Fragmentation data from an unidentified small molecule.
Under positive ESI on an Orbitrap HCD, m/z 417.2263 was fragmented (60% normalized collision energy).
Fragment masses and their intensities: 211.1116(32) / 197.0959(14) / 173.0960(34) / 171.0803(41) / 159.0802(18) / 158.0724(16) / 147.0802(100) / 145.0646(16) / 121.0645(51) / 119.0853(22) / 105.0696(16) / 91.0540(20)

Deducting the [M+H]+ adduct from the precursor gives 417.2263 - 1.0073 = 416.2190 Da.
53 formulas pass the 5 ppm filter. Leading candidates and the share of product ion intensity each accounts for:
C25H33FO2S +1.2 ppm, 100%
C18H25FN10O -1.6 ppm, 100%
C24H32O6 -2.1 ppm, 100%
C20H28F4N4O -2.2 ppm, 88%
C28H32OS +3.9 ppm, 100%
Equal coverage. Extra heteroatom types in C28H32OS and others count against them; C24H32O6 stands (-2.1 ppm, RDBE 9).
Assign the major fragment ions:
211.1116 C15H15O+, loss of C9H18O5
173.0960 C12H13O+, loss of C12H20O5
171.0803 C12H11O+, loss of C12H22O5
147.0802 C10H11O+, loss of C14H22O5
121.0645 C8H9O+, loss of C16H24O5
Pretty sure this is Desonide, C24H32O6, SMILES CC1(C)OC2CC3C4CCC5=CC(=O)C=CC5(C)C4C(O)CC3(C)C2(C(=O)CO)O1.
Assign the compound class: Steroids and steroid derivatives / Hydroxysteroids
